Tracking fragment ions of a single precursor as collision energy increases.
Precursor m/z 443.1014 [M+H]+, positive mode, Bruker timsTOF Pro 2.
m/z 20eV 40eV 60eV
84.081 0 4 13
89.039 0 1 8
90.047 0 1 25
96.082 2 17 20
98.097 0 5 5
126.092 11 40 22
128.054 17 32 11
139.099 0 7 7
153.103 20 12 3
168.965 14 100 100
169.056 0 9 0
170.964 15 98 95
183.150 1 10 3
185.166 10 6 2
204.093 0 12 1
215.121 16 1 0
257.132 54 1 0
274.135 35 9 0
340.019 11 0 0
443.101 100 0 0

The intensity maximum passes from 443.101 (C19H28BrN2O3S+) at low energy to 168.965 (C7H6Br+) at high energy.
- What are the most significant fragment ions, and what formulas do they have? 274.135 C12H22N2O3S+; 257.132 C12H21N2O2S+; 215.121 C10H19N2OS+; 204.093 C8H16N2O2S+; 183.150 C10H19N2O+; 168.965 C7H6Br+; 153.103 C8H13N2O+; 128.054 C6H10NS+
- What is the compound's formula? C19H27BrN2O3S
- Predicted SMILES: CC(C)C(=O)NCC1CCCN(C(=O)CS(=O)Cc2ccc(Br)cc2)C1
